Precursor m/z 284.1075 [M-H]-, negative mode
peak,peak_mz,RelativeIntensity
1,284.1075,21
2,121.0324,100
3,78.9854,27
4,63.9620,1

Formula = C12H19N3O3S
Fragments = 121.0324 C4H9O2S-, 78.9854 CH3O2S-
Rdbe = 5
Smiles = CC(C)S(=O)(=O)CC(=O)Nc1c2c(nn1C)CCC2
Instrument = Orbitrap ID-X
Collision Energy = NCE 20%
